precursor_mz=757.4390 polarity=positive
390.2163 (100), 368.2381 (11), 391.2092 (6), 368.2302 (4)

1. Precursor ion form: [2M+Na]+
2. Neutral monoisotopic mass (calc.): 367.2260
3. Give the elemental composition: C22H29N3O2
4. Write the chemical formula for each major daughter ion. 390.2163 C22H29N3NaO2+
5. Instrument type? Bruker timsTOF Pro 2
6. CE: 40 eV
7. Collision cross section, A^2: 265.2
